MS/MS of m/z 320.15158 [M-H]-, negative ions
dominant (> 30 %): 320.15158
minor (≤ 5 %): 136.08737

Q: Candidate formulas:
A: C10H20F5N5O (+0.2 ppm), C18H19N5O (-0.3 ppm), C10H23N7O3S (+1.7 ppm), C15H28FNOS2 (-2.4 ppm), C7H22ClF2N9O (-4.8 ppm); 13 CHNOPSFCl formulas within 5 ppm
Q: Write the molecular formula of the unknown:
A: C18H19N5O
Q: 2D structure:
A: Cc1nc(C2CCN(C(=O)c3ccc4ncccc4c3)CC2)n[nH]1
Q: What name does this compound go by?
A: 6-[4-(5-METHYL-4H-1,2,4-TRIAZOL-3-YL)PIPERIDINE-1-CARBONYL]QUINOLINE
Q: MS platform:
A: Orbitrap ID-X
Q: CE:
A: 20% (normalized)
